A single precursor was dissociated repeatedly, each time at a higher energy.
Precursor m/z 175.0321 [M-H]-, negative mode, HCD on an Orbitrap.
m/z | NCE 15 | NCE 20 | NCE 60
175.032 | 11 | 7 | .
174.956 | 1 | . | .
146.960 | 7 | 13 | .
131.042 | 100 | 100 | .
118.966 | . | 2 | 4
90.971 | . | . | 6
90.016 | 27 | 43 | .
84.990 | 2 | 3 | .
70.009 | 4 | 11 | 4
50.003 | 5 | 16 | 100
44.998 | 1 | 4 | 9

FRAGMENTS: 131.042 C5H5F2N2-
FORMULA: C6H6F2N2O2
SMILES: Cc1cc(C(=O)O)n(C(F)F)n1
NAME: 1-(difluoromethyl)-3-methyl-1H-pyrazole-5-carboxylic acid
